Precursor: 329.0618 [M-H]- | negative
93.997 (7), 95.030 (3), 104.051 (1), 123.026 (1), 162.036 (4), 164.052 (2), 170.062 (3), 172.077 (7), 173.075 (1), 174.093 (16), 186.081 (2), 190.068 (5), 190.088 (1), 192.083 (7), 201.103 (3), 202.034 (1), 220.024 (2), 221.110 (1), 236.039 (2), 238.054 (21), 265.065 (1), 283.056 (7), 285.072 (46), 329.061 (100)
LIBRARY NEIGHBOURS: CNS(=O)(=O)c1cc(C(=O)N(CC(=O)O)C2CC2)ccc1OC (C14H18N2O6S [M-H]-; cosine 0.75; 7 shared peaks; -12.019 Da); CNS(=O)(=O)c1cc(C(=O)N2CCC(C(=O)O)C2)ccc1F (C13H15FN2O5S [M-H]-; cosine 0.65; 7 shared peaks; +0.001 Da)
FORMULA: C13H15FN2O5S
PRECURSOR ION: C13H14FN2O5S-
FRAGMENTS: 285.072 C12H14FN2O3S-, 283.056 C12H12FN2O3S-, 238.054 C11H12NO3S-, 192.083 C11H11FNO-, 190.068 C11H9FNO-, 174.093 C11H12NO-, 172.077 C11H10NO-, 93.997 CH4NO2S-
SMILES: CNS(=O)(=O)c1cc(C(=O)N2CCCC2C(=O)O)ccc1F
INSTRUMENT: Bruker timsTOF Pro 2
COLLISION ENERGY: stepped 20/40/60 eV
CCS: 165.8
